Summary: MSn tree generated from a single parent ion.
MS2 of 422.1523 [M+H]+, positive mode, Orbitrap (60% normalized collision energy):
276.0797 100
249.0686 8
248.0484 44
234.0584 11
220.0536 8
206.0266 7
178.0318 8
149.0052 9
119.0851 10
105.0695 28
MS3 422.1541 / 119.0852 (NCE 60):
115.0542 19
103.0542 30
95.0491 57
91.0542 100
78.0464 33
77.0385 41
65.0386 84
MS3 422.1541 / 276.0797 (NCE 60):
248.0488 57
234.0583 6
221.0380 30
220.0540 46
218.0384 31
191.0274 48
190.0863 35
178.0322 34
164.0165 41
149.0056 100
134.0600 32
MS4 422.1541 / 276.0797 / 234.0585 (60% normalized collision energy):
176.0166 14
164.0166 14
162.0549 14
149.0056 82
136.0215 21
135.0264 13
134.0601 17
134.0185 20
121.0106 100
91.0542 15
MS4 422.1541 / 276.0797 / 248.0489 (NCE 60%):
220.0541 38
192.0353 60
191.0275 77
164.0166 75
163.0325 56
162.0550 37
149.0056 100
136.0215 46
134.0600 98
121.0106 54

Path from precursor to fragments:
C23H24N3O3S+, minus C14H13N3O3S gives C9H11+
C23H24N3O3S+, minus C10H10O gives C13H14N3O2S+, minus CH2N2 gives C12H12NO2S+
C23H24N3O3S+, minus C10H10O gives C13H14N3O2S+, minus C2H4 gives C11H10N3O2S+
Formula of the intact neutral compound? C23H23N3O3S
Inferred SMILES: CCN1C(=O)COc2ccc(-c3csc(NC(=O)CCc4ccc(C)cc4)n3)cc21
